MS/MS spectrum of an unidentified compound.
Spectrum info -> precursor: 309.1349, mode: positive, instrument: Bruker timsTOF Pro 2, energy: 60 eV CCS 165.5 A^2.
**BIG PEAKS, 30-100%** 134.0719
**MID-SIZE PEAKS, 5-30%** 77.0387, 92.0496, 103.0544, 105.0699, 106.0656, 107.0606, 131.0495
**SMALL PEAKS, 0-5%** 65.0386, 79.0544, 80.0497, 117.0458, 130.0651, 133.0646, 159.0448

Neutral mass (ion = [M+H]+): 309.1349 - 1.0073 = 308.1276 Da.
formula_candidates=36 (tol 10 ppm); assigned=C17H16N4O2; error=+1.0 ppm; rdbe=12
What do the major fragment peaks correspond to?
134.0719 C7H8N3+, loss of C10H9NO2
106.0656 C7H8N+, loss of C10H9N3O2
103.0544 C8H7+, loss of C9H10N4O2
92.0496 C6H6N+, loss of C11H11N3O2
77.0387 C6H5+, loss of C11H12N4O2; phenyl
Fragmentation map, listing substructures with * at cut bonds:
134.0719 *Nc1nc2ccccc2[nH]1
103.0544 *CCc1ccc(*)cc1
77.0387 *c1ccc(*)cc1
The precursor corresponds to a C17H16N4O2 species with structure NC(=O)c1ccc(CCC(=O)Nc2nc3ccccc3[nH]2)cc1.
